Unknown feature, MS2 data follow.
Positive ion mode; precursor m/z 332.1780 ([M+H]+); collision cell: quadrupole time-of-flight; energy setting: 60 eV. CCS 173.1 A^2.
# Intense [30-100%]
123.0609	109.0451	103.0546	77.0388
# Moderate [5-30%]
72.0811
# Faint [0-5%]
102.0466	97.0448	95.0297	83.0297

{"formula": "C18H22FN3O2", "smiles": "CC(C)C(NC(=O)CCc1ccccc1F)c1nc(C2CC2)no1", "name": "N-[1-(3-cyclopropyl-1,2,4-oxadiazol-5-yl)-2-methylpropyl]-3-(2-fluorophenyl)propanamide"}
